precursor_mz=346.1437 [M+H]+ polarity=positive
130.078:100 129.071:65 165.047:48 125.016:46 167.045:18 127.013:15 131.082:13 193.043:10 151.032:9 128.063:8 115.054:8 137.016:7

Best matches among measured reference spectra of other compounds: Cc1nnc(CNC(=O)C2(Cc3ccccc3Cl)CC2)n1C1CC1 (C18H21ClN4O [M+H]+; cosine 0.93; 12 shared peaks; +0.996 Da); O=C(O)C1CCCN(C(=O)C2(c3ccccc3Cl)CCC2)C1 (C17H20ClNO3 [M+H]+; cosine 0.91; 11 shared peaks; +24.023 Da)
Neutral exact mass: 345.1356
Proposed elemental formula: C17H20ClN5O
Elemental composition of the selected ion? C17H21ClN5O+
Which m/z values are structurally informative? 125.016 = chlorobenzyl
List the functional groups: amide; primary amine; benzene ring; pyrrolidine; aryl chloride
What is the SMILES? C1(Cc2ccccc2Cl)(C(=O)N2CC(N)C(n3ccnn3)C2)CC1
MS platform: Bruker timsTOF Pro 2
Energy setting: 40 eV
CCS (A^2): 174.2
